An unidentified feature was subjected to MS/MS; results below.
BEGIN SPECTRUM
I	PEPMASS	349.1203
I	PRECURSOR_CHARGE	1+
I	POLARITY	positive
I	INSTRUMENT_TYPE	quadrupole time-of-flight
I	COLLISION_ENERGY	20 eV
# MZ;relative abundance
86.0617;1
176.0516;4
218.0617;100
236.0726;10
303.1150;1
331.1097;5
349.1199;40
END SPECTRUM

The [M+H]+ assignment implies a neutral mass of 349.1203 - 1.0073 = 348.1130 Da.
For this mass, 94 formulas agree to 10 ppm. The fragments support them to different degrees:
C12H20F4N2O3S -0.2 ppm, 100%
C10H17FN8O3S +0.5 ppm, 100%
C18H13FN6O -1.3 ppm, 100%
C17H17FN2O5 +2.5 ppm, 100%
C13H16N8O2S +3.8 ppm, 100%
NOTE: C17H17FN2O5 and C18H13FN6O tie on coverage -> reporting C17H17FN2O5 (+2.5 ppm, RDBE 10)
Main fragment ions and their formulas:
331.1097 C17H16FN2O4+, loss of water (H2O)
218.0617 C12H9FNO2+, loss of C5H9NO3
176.0516 C10H7FNO+, loss of C7H11NO4
Result: 4-{3-[5-(2-fluorophenyl)-1,3-oxazol-2-yl]propanoyl}morpholine-3-carboxylic acid | C17H17FN2O5 | c1ccc(F)c(-c2cnc(CCC(=O)N3CCOCC3C(=O)O)o2)c1
